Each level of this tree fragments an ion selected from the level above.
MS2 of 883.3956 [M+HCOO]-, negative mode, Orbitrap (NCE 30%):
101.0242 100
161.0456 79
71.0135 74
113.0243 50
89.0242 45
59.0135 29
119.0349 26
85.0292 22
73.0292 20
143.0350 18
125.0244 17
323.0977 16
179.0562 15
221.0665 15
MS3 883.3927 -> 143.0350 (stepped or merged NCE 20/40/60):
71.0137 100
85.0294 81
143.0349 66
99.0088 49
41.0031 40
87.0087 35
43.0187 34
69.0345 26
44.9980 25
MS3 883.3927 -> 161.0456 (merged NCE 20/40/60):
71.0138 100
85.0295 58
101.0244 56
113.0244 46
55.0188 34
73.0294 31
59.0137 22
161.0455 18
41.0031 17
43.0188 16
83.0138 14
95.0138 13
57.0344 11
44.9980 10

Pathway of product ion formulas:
C43H63O19- -(C37H56O15)-> C6H7O4-
C43H63O19- -(C37H54O14)-> C6H9O5-
{"formula": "C42H62O17", "class": "Organooxygen compounds / Carbohydrates and carbohydrate conjugates", "np_class": "Terpenoids / Steroids", "smiles": "C1C=C(C2=CC(=O)OC2)C2(C)CCC3C4(C)CCC(OC5CC(OC)C(OC6OC(COC7OC(CO)C(O)C(O)C7O)C(O)C(O)C6O)C(C)O5)CC4CCC34OC124", "name": "Dehydroadynerigenin beta-neritrioside", "reported_from": "Nerium oleander"}
